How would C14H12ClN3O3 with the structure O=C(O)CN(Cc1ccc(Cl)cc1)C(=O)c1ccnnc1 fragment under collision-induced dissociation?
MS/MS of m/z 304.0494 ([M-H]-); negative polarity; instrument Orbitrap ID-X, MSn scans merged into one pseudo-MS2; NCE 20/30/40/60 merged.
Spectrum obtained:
LARGE [over 30%]: [79.030	93.046	125.016	175.032]
MEDIUM [5 to 30%]: [41.003	51.024	67.030	121.041	135.043	152.027	260.059	304.049]
SMALL [up to 5%]: [65.039	104.025	107.037	107.048	116.051	123.020	232.062]
